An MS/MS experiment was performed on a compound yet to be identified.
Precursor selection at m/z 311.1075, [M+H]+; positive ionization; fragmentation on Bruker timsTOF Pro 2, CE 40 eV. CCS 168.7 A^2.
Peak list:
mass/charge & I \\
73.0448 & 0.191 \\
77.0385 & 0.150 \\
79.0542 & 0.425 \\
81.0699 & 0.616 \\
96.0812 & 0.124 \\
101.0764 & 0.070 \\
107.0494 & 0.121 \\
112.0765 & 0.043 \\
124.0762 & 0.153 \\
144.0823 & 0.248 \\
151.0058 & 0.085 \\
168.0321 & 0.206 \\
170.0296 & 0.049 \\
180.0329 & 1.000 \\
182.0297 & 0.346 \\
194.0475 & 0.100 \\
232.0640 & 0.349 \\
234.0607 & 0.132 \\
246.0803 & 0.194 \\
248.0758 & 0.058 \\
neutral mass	310.0997
precursor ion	C14H17ClFN4O+
fragments	180.0329 C8H7ClN3+, 81.0699 C6H9+, 79.0542 C6H7+
formula	C14H16ClFN4O
rdbe	8
groups	amide; aniline nitrogen; nitrile; pyridine; piperidine; aryl chloride
smiles	Cc1nc(N2CCC(C(F)C(N)=O)CC2)c(Cl)cc1C#N
